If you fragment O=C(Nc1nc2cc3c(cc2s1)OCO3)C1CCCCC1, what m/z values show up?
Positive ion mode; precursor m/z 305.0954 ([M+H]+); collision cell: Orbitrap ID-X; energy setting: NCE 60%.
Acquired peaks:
(55.0542 494) [C4H7+] | (83.0854 578) [C6H11+] | (137.0167 92) [C6H5N2S+] | (165.0117 235) [C7H5N2OS+] | (195.0222 999) [C8H7N2O2S+]
